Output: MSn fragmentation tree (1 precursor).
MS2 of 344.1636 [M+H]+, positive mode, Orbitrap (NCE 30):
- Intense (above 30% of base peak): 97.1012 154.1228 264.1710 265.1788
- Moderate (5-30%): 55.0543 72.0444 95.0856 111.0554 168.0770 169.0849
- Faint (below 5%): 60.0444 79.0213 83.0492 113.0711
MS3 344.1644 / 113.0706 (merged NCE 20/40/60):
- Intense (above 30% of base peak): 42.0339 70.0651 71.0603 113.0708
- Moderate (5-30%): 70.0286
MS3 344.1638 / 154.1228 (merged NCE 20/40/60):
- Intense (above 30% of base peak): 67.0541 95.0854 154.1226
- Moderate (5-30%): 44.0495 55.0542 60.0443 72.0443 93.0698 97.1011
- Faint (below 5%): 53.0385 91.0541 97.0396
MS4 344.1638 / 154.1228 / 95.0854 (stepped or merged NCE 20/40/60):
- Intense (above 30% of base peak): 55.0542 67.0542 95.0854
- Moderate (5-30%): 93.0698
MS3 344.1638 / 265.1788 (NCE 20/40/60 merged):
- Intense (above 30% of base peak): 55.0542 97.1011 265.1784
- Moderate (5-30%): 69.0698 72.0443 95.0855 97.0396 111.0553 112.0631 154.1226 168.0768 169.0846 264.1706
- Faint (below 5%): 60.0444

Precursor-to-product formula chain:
C15H26N3O4S+, minus C10H17NO3S gives C5H9N2O+
C15H26N3O4S+, minus C6H10N2O3S gives C9H16NO+, minus C2H5NO gives C7H11+
C15H26N3O4S+, minus CH3O2S gives C14H23N3O2+
formula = C15H25N3O4S
smiles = o1c(C(=O)N(C)CC2CCCCC2)nnc1C(C)(C)S(C)(=O)=O
